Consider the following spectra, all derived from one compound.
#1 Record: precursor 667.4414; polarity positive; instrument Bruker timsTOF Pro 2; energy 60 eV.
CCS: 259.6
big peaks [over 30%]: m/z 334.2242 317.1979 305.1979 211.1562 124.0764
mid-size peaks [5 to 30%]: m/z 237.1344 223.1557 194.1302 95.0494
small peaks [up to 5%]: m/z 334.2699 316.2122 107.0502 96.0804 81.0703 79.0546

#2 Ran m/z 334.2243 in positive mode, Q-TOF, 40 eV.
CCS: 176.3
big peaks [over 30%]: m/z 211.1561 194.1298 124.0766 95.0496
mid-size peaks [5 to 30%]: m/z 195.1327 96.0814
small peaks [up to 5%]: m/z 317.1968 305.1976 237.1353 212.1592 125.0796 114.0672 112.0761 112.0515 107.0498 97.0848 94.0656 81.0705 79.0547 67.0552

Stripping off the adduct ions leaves 333.2171 from 667.4414 as [2M+H]+, 333.2170 from 334.2243 as [M+H]+.
Formula	C17H27N5O2
Fragments	from the [2M+H]+ precursor, 334.2242 C17H28N5O2+, 317.1979 C17H25N4O2+, 305.1979 C16H25N4O2+, 211.1562 C10H19N4O+, 124.0764 C7H10NO+
Smiles	Cn1c(CC2CCCCC2NC(=O)C=C2CCNCC2)n[nH]c1=O
